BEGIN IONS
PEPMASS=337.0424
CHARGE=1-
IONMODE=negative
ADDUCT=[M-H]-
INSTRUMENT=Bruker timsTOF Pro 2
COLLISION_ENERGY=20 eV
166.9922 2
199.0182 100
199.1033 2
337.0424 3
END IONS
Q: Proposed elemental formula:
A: C15H15ClN2O3S
Q: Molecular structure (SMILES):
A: COC(=O)c1c(SCCc2ccccc2Cl)nc(=O)[nH]c1C
